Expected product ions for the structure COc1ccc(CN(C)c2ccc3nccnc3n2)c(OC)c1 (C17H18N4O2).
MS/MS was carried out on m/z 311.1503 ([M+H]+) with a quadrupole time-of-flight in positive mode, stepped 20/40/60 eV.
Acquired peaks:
77.0392|7 / 78.0467|4 / 91.0547|17 / 106.0418|2 / 121.0654|41 / 151.0761|100 / 173.0827|4
